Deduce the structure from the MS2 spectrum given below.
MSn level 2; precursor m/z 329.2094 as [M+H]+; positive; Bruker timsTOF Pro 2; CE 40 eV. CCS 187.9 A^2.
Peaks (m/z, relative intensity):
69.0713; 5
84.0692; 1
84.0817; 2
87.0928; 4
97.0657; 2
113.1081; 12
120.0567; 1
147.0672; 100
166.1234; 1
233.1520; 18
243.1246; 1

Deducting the [M+H]+ adduct from the precursor gives 329.2094 - 1.0073 = 328.2021 Da.
Q: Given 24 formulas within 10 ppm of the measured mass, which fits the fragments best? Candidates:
C14H25FN6O2 -0.5 ppm, 99%
C15H29N4O2P -2.1 ppm, 32%
C16H29ClN4O -2.6 ppm, 32%
C17H24N6O +2.9 ppm, 100%
C18H29FO4 -8.7 ppm, 73%
Top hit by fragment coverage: C17H24N6O [+2.9 ppm, RDBE 9]
My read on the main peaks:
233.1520 C11H17N6+, loss of C6H8O
147.0672 C7H7N4+, loss of C10H18N2O
113.1081 C6H13N2+, loss of C11H12N4O
87.0928 C4H11N2+, loss of C13H14N4O
69.0713 C5H9+, loss of C12H16N6O
Bond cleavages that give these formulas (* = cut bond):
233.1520 *N1CCN(CCNc2nccnc2C#N)CC1
147.0672 *CCNc1nccnc1C#N
113.1081 *CCN1CCN(*)CC1
87.0928 *N1CCN(*)CC1
Annotation: N#Cc1nccnc1NCCN1CCN(C(=O)C2CCCC2)CC1, C17H24N6O
